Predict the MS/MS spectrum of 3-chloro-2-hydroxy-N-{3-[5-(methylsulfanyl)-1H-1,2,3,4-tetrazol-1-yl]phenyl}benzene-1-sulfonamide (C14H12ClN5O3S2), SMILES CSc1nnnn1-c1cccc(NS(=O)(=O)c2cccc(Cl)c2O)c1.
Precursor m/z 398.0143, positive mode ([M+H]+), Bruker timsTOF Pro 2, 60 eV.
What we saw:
> 30 %: 118.0531,133.0638,145.0637,150.0248. 5–30 %: 80.0499,91.0423 [C6H5N+],92.0498 [C6H6N+],105.0453,106.0527,107.0603,117.0451,132.0561,137.0169,164.0320,165.0429,178.0436.
Collision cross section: 185.5
